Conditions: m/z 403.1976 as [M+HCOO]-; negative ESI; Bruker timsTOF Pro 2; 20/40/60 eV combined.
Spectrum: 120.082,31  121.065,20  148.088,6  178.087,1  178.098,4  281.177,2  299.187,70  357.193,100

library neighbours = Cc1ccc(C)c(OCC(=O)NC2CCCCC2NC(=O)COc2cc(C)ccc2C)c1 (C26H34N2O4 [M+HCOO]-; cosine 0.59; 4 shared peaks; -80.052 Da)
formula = C19H26N4O3
smiles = Cc1cc(C)cc(OCC(=O)NCC2CC(c3nncn3C)CC2O)c1
